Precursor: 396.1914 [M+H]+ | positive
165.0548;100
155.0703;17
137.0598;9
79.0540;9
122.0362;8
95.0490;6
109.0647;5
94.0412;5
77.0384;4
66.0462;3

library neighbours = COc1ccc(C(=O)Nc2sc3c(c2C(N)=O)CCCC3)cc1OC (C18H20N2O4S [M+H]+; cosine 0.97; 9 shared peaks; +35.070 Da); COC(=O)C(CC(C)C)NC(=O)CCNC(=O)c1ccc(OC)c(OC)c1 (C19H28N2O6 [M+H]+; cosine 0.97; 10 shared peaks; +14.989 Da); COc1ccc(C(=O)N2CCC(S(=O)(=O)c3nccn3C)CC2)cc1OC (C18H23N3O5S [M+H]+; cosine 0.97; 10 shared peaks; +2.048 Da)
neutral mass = 395.1845
formula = C22H25N3O4
precursor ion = C22H26N3O4+
fragments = 165.0548 C9H9O3+; 137.0598 C8H9O2+; 79.0540 C6H7+
class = Organoheterocyclic compounds > Diazinanes > Piperazines
smiles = COc1ccc(C(=O)N2CCN(c3ccc4c(c3)CCC(=O)N4)CC2)cc1OC
name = vesnarinone
instrument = Orbitrap ID-X
collision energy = NCE 60
